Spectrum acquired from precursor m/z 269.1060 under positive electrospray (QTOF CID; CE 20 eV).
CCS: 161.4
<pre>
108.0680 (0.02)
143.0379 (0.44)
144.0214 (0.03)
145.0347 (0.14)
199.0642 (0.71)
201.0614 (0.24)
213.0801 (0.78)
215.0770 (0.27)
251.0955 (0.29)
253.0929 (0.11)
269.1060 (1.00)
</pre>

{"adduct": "[M+H]+", "formula": "C13H17ClN2O2", "fragments": "251.0955 C13H16ClN2O+, 213.0801 C10H14ClN2O+, 199.0642 C9H12ClN2O+, 143.0379 C6H8ClN2+", "smiles": "CCCC(=O)Nc1ccc(Cl)c(NC(=O)CC)c1", "name": "N-(4-chloro-3-propanamidophenyl)butanamide"}
